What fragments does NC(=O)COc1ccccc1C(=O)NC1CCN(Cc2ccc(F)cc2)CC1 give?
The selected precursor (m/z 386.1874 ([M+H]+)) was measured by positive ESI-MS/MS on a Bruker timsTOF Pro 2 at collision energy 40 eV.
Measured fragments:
109.0451 913 C7H6F+
121.0288 999 C7H5O2+
150.0554 178 C8H8NO2+
178.0502 86 C9H8NO3+
192.1189 299 C12H15FN+
